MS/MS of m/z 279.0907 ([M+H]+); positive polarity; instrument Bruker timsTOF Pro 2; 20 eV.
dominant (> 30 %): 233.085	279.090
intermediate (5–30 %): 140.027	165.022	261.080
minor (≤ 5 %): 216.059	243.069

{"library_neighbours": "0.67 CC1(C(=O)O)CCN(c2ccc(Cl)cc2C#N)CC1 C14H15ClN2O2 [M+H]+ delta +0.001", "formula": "C14H15ClN2O2", "precursor_ion": "C14H16ClN2O2+", "fragments": "261.080 C14H14ClN2O+; 233.085 C13H14ClN2+; 216.059 C13H11ClN+; 165.022 C8H6ClN2+; 140.027 C7H7ClN+", "groups": "carboxylic acid; aniline nitrogen; nitrile; benzene ring; piperidine; aryl chloride", "smiles": "CC1(C(=O)O)CCN(c2c(Cl)cccc2C#N)CC1"}
